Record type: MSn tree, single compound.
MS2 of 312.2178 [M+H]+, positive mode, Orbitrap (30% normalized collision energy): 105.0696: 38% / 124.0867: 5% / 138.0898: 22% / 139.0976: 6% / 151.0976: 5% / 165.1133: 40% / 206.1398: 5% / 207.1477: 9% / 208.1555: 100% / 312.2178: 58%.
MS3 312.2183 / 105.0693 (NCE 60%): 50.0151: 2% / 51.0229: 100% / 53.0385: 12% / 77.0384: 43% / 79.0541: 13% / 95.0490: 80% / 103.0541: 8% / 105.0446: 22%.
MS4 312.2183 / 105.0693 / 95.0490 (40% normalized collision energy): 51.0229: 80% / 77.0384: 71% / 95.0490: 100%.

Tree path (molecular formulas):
C18H26N5+, minus C10H17N5 gives C8H9+
FORMULA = C18H25N5
SMILES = CC(c1ccccc1)N1CCN(c2ccc(N(C)C)nn2)CC1
